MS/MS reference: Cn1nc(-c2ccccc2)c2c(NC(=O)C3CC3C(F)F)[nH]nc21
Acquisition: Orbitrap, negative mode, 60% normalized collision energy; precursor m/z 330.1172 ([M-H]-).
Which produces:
{"mz": [182.0590, 41.9981, 197.0827, 64.0061, 168.0559, 79.0297, 65.0140, 195.0668, 183.0666, 41.0140],
 "intensity": [100, 51, 46, 15, 15, 14, 12, 7, 7, 6],
 "assignment": ["C10H6N4-", "CNO-", "C11H9N4-", "", "C10H6N3-", "", "", "C11H7N4-", "C10H7N4-", ""]}
